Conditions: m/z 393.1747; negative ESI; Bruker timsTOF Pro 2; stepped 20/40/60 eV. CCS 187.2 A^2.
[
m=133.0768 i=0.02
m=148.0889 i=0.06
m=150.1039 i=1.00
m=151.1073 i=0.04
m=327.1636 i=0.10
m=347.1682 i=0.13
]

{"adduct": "[M+HCOO]-", "formula": "C18H22F2N4O", "fragments": "347.1682 C18H21F2N4O-, 150.1039 C8H12N3-", "rdbe": "9", "smiles": "CC(CNC(=O)N1CCC(c2ccn[nH]2)CC1)c1ccc(F)cc1F"}
